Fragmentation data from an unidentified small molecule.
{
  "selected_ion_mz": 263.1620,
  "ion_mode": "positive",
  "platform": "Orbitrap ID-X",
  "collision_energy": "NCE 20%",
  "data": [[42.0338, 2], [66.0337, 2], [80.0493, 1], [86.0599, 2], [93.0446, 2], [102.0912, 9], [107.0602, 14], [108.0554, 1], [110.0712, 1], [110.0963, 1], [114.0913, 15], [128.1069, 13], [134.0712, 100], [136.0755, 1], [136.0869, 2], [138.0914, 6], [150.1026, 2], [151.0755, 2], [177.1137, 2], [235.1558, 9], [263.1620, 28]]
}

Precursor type [M+H]+; M(neutral) = 263.1620 - 1.0073 = 262.1547 Da.
Against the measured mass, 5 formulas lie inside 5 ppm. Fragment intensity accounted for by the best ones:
C12H18N6O +2.0 ppm, 99%
C9H19FN6O2 -2.4 ppm, 32%
C10H23N4O2P -4.3 ppm, 27%
In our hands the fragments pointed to C12H18N6O: +2.0 ppm, RDBE 7.
Sub-formulas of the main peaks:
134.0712 C7H8N3+, loss of C5H11N3O
114.0913 C6H12NO+, loss of C6H7N5
102.0912 C5H12NO+, loss of C7H7N5
Fragment-to-structure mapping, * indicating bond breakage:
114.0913 *CN1CCOCC1C
102.0912 *N1CCOCC1C
Spectrum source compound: CC1COCCN1Cc1cn(-c2cnn(C)c2)nn1, C12H18N6O.
